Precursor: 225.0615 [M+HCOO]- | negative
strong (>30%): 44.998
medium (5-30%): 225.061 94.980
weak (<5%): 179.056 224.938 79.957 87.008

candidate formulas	C6H12O6 (-0.5 ppm)
formula	C6H12O6
precursor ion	C7H13O8-
fragments	179.056 C6H11O6-
groups	alcohol
smiles	OC1C(O)C(O)C(O)C(O)C1O
name	inositol
reported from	Glycine max, Pisum sativum, Phaseolus vulgaris, Cornus florida and 18 more
instrument	Orbitrap ID-X
collision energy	NCE 15/20/60 merged
